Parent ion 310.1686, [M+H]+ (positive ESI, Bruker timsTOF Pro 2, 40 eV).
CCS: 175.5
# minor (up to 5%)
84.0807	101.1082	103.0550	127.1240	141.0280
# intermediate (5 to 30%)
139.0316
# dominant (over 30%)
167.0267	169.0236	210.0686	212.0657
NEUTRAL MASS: 309.1608
FORMULA: C16H24ClN3O
PRECURSOR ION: C16H25ClN3O+
FRAGMENTS: 210.0686 C11H13ClNO+; 167.0267 C9H8ClO+; 139.0316 C8H8Cl+; 127.1240 C7H15N2+
SMILES: Cc1cc(Cl)c(C(=O)NCCN2CCN(C)CC2)cc1C
